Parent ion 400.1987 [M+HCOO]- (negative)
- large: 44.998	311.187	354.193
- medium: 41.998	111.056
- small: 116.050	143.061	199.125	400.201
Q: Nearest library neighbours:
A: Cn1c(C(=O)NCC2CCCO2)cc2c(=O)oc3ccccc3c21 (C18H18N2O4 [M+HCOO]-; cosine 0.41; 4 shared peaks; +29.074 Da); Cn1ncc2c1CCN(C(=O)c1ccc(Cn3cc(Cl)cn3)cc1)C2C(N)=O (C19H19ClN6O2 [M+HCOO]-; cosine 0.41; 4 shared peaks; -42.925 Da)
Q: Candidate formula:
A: C19H25N5O2
Q: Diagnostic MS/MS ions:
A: 41.998 = cyanate
Q: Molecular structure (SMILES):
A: c1ccccc1-n1cc(C(=O)NC2CCN(C(N)=O)C2)c(C(C)(C)C)n1
Q: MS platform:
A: Orbitrap ID-X
Q: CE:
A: merged NCE 15/20/60
